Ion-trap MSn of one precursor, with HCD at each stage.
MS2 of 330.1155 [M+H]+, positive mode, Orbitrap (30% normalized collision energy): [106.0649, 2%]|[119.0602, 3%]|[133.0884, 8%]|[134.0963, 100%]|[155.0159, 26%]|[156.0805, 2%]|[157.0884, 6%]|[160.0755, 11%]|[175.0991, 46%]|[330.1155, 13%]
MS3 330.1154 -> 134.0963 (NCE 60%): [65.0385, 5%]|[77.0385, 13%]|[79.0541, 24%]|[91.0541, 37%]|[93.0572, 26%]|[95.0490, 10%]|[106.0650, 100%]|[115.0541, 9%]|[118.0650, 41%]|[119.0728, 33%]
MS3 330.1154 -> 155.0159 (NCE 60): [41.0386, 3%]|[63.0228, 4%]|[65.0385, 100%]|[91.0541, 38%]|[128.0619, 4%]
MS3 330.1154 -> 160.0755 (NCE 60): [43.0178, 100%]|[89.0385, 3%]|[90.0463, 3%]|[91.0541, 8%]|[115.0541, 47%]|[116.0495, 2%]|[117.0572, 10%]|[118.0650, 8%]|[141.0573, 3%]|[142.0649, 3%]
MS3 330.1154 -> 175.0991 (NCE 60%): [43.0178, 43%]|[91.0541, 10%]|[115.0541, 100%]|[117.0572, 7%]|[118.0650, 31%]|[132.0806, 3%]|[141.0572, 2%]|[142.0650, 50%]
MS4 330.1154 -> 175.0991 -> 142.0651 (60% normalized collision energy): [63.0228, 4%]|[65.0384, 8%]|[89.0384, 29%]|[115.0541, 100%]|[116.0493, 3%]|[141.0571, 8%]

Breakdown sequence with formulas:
C18H20NO3S+ -(C9H8O3S)-> C9H12N+
C18H20NO3S+ -(C11H13NO)-> C7H7O2S+
C18H20NO3S+ -(C8H10O2S)-> C10H10NO+
C18H20NO3S+ -(C7H7O2S)-> C11H13NO+ -(CH5O)-> C10H8N+
1. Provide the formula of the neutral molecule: C18H19NO3S
2. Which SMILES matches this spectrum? Cc1ccc(S(=O)(=O)CC(=O)N2c3ccccc3CC2C)cc1
